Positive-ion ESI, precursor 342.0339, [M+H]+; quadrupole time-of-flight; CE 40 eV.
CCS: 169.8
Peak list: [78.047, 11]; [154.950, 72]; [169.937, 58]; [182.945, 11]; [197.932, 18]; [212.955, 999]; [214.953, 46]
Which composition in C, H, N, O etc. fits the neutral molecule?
C14H16BrNO4
Output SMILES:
COc1cc(Br)ccc1C(=O)N1CCC(C(=O)O)CC1
